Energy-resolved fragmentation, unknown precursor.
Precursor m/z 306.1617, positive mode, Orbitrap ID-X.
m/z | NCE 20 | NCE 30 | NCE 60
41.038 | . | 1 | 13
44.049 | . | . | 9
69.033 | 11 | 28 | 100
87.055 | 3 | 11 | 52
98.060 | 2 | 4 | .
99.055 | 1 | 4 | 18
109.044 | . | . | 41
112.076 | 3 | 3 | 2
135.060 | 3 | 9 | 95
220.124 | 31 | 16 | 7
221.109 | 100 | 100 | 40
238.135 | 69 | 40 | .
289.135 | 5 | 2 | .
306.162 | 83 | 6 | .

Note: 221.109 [C12H14FN2O+] is the top peak at low CE, replaced by 69.033 [C4H5O+] once the energy is high.
- Precursor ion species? [M+H]+
- Molecular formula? C16H20FN3O2
- Elucidated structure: O=C(NCC(Cc1cccc(F)c1)N1CCNC1=O)C1CC1
